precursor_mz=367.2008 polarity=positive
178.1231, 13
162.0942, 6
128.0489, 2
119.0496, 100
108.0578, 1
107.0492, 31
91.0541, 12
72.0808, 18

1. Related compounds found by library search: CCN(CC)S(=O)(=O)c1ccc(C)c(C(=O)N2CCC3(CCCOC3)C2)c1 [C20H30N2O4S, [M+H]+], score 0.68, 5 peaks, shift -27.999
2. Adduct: [M+H]+
3. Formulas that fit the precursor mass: C22H26N2O3 (-2.2 ppm), C15H31FN4OS2 (+3.3 ppm), C19H27FN2O4 (-5.4 ppm); 50 CHNOPSFCl formulas within 10 ppm
4. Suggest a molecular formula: C22H26N2O3
5. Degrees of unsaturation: 11
6. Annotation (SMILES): Cc1cccc(C(=O)NC(C)C(=O)N2Cc3ccccc3OC(C)(C)C2)c1
7. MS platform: Bruker timsTOF Pro 2
8. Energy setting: 40 eV
9. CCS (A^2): 190.8
